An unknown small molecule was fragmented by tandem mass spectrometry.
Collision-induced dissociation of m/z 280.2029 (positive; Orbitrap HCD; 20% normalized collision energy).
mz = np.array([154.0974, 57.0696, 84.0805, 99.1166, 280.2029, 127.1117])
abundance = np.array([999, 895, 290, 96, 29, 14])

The [M+H]+ assignment implies a neutral mass of 280.2029 - 1.0073 = 279.1956 Da.
With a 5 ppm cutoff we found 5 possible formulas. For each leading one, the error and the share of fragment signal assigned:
C12H26FN3O3 -0.7 ppm, 56%
C8H25N9S +0.9 ppm, 56%
C13H30NO3P -2.5 ppm, 56%
C14H30ClNO2 -3.2 ppm, 43%
C15H25N3O2 +3.4 ppm, 100%
Assigning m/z 154.0974 as C7H12N3O+ works for C15H25N3O2; the same peak has no subformula in C8H25N9S.
We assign C15H25N3O2, which fits the MS/MS peaks best (+3.4 ppm; RDBE = 5).
My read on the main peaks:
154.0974 C7H12N3O+, loss of C8H14O
99.1166 C7H15+, loss of C8H11N3O2
84.0805 C5H10N+, loss of C10H16N2O2; tetrahydropyridinium (piperidine type)
57.0696 C4H9+, loss of C11H17N3O2; butyl cation
Fragment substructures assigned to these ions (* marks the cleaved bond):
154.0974 *N1CCCCC1c1ncon1
99.1166 *C(CCC)C(C)C
84.0805 *C1CCCCN1*
Solution: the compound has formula C15H25N3O2 and SMILES CCCC(C(=O)N1CCCCC1c1ncon1)C(C)C.
